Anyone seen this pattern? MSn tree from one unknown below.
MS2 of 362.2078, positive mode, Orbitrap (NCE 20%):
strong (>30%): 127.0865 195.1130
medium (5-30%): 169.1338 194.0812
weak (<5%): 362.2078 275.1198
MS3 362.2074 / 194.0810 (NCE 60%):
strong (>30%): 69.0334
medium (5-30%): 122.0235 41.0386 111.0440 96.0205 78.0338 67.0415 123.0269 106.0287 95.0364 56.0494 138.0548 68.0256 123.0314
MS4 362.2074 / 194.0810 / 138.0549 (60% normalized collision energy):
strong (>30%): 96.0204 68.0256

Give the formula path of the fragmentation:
C19H28N3O4+, minus C9H16N2O gives C10H12NO3+, minus C3H4O gives C7H8NO2+
Adduct	[M+H]+
Formula	C19H27N3O4
Smiles	c1(OCC)cc(NC(=O)N2CCC(NC(=O)C3CC3)CC2)ccc1OC
